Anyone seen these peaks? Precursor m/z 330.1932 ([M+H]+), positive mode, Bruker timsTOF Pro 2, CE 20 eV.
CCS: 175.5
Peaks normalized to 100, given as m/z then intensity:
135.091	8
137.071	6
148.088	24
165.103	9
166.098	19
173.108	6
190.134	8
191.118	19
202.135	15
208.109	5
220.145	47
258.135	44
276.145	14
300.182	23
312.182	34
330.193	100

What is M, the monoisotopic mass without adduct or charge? 329.1852. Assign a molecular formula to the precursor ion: C17H24N5O2+. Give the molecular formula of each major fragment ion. 312.182 C17H22N5O+, 258.135 C13H16N5O+, 220.145 C12H18N3O+. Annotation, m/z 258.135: C13H16N5O+. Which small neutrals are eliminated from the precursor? H2O (water) to 312.182. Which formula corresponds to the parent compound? C17H23N5O2. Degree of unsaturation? 9. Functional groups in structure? secondary amine; pyrazole. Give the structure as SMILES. c1cc(C2OCCC2NCc2nc(C3CC3)no2)n(CC2CC2)n1.
